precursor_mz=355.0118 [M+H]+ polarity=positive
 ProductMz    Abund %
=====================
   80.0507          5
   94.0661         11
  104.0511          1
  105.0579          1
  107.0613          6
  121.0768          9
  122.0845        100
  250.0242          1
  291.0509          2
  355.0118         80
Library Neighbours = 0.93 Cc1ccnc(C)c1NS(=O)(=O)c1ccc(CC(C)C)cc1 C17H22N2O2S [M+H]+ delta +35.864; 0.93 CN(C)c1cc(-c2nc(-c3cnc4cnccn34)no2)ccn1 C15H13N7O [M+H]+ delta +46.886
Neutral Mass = 354.0038
Formula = C14H15BrN2O2S
Fragments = 122.0845 C7H10N2+, 121.0768 C7H9N2+, 107.0613 C6H7N2+, 94.0661 C6H8N+
Rdbe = 8
Smiles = Cc1ccc(S(=O)(=O)Nc2c(C)ccnc2C)c(Br)c1
Instrument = Bruker timsTOF Pro 2
Collision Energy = stepped 20/40/60 eV
Ccs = 168.2
